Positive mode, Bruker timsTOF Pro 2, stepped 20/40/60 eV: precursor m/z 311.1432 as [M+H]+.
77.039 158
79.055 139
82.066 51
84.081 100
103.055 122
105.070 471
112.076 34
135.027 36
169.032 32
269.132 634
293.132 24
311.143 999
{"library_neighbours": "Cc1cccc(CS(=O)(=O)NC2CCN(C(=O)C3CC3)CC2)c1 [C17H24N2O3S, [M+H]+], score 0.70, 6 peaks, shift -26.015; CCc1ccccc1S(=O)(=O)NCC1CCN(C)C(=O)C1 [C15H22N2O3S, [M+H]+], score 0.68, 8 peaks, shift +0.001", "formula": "C15H22N2O3S", "precursor_ion": "C15H23N2O3S+", "fragments": "269.132 C13H21N2O2S+, 105.070 C8H9+, 77.039 C6H5+", "diagnostic_ions": "77.039 = phenyl", "rdbe": "6", "name": "N-[(1-acetylpyrrolidin-3-yl)methyl]-2-ethylbenzene-1-sulfonamide", "smiles": "C1C(CNS(=O)(=O)c2ccccc2CC)CCN1C(C)=O"}
